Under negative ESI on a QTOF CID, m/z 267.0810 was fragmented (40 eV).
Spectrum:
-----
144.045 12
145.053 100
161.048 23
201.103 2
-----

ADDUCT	[M-H]-
CANDIDATE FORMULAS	C12H16N2O3S (+0.4 ppm), C7H11F3N6O2 (-4.8 ppm), C17H13FO2 (-6.3 ppm), C9H15ClF2N4O (-7.3 ppm); 30 CHNOPSFCl formulas within 10 ppm
FORMULA	C12H16N2O3S
PRECURSOR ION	C12H15N2O3S-
FRAGMENTS	145.053 C9H7NO-; 144.045 C9H6NO-
GROUPS	lactam, sulfonamide, benzene ring
SMILES	CCCNS(=O)(=O)c1ccc2c(c1)CCC(=O)N2
